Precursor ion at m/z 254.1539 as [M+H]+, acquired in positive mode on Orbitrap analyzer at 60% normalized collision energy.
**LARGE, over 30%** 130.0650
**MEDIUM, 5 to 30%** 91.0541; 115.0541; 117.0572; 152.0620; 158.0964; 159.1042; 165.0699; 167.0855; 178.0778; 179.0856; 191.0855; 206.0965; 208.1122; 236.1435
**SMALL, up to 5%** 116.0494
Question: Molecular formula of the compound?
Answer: C17H19NO
Question: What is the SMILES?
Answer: c1ccccc1C(O)(c1ccccc1)C1CCCN1
